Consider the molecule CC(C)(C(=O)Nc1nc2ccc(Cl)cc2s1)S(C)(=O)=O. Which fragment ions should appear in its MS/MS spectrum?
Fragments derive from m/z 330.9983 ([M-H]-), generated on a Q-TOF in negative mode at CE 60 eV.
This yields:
63.9633 (3, O2S-), 78.9862 (4, CH3O2S-), 118.9833 (7), 145.9940 (7), 181.9715 (100)
